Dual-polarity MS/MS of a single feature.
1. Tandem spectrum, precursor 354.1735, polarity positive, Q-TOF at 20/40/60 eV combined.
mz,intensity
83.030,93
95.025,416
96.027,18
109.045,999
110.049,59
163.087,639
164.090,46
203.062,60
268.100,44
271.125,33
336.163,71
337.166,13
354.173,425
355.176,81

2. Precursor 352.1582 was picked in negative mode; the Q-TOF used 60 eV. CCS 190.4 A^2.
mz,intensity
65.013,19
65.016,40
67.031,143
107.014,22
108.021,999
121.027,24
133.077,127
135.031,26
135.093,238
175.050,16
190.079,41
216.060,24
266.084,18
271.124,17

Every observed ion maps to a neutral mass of 353.1662 from 354.1735 as [M+H]+; 353.1655 from 352.1582 as [M-H]-.
Q: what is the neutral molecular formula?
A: C19H20FN5O
Q: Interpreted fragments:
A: from the [M+H]+ precursor, 336.163 C19H19FN5+; 203.062 C11H8FN2O+; 163.087 C9H11N2O+; 109.045 C7H6F+; 95.025 C4H3N2O+
Q: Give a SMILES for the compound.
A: O=C(Nc1ccnn1Cc1ccc(F)cc1)c1ccn(C2CCCC2)n1
